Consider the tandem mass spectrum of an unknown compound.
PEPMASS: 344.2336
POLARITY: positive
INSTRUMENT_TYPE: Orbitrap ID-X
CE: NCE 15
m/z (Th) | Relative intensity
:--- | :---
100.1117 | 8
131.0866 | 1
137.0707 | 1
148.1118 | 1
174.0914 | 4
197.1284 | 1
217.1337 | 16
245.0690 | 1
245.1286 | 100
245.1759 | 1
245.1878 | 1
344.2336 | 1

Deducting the [M+H]+ adduct from the precursor gives 344.2336 - 1.0073 = 343.2263 Da.
Against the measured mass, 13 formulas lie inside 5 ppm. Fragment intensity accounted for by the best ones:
C12H31ClFN7O +0.2 ppm, 75%
C11H31FN7O2P +0.7 ppm, 87%
C20H29N3O2 +1.0 ppm, 92%
C10H27F2N9O2 +2.2 ppm, 90%
Coverage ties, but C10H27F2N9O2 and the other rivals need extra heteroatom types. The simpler C20H29N3O2 is right (+1.0 ppm; RDBE 8).
Fragment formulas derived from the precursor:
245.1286 C14H17N2O2+, loss of C6H13N
217.1337 C13H17N2O+, loss of C7H13NO
174.0914 C11H12NO+, loss of C9H18N2O
100.1117 C6H14N+, loss of C14H16N2O2
Q: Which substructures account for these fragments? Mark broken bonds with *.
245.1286 *C(=O)C(C)NC(=O)N1CCCC1c1ccccc1
217.1337 *C(C)NC(=O)N1CCCC1c1ccccc1
174.0914 *C(=O)N1CCCC1c1ccccc1
100.1117 *N1CCCCC1C
Identified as CC(NC(=O)N1CCCC1c1ccccc1)C(=O)N1CCCCC1C (molecular formula C20H29N3O2).
